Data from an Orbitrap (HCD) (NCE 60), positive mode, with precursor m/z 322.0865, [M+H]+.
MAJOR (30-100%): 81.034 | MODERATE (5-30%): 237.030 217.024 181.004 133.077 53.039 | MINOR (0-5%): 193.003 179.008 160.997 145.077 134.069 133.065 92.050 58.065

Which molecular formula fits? C14H15N3O4S. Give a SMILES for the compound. CN1c2ccccc2N(CC(=O)NCc2ccco2)S1(=O)=O.
